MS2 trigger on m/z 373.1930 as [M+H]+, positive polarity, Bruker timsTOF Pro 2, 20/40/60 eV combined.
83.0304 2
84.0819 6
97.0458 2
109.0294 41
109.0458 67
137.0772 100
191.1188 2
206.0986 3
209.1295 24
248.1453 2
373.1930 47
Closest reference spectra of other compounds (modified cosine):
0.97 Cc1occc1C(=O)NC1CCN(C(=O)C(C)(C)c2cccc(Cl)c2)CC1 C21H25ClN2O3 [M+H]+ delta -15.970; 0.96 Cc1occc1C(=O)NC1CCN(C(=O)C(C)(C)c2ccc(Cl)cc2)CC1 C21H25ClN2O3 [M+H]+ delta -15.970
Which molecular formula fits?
C21H25FN2O3
Diagnostic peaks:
109.0458 = fluorobenzyl, 84.0819 = tetrahydropyridinium (piperidine type)
What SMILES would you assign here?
Cc1occc1C(=O)NC1CCN(C(=O)C(C)(C)c2cccc(F)c2)CC1
